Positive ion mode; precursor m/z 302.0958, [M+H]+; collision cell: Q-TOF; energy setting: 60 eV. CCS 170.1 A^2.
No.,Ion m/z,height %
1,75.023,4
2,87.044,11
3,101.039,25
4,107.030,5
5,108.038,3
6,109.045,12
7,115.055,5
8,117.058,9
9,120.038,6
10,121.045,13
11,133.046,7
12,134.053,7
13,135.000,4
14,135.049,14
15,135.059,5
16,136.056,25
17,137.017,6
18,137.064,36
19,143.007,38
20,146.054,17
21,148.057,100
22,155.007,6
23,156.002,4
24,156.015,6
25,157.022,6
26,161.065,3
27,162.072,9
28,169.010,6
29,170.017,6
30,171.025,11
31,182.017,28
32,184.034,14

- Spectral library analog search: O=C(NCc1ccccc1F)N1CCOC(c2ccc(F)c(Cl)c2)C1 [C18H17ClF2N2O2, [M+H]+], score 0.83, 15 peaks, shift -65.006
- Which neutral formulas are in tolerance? C14H17ClFNO3 (+1.4 ppm), C7H20ClN7S2 (-8.3 ppm), C10H21FNO4PS (-9.2 ppm); 44 CHNOPSFCl formulas within 10 ppm
- Anyone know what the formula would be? C14H17ClFNO3
- What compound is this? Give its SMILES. O=C(O)CCCN1CCOC(c2ccc(F)c(Cl)c2)C1
